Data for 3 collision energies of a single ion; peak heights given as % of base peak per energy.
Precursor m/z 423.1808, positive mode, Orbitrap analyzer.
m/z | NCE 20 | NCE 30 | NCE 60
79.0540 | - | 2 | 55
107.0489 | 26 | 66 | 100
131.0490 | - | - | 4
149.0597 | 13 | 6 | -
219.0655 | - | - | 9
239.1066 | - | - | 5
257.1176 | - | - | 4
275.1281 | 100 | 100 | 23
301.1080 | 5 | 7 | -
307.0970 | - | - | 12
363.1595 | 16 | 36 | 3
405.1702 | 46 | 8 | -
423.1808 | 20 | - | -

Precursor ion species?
[M+H]+
Interpreted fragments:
405.1702 C25H25O5+; 363.1595 C23H23O4+; 307.0970 C19H15O4+; 275.1281 C16H19O4+; 149.0597 C9H9O2+; 79.0540 C6H7+
Molecular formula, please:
C25H26O6
Predicted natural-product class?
Shikimates and Phenylpropanoids > Coumarins > Pyranocoumarins
Give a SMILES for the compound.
CC1Oc2c(c(O)c3c(c2C(CC(=O)O)c2ccccc2)OC(C)(C)C=C3)C(=O)C1C
Identified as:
3-[(7S,8S)-5-hydroxy-2,2,7,8-tetramethyl-6-oxo-7,8-dihydropyrano[3,2-g]chromen-10-yl]-3-phenylpropanoic acid
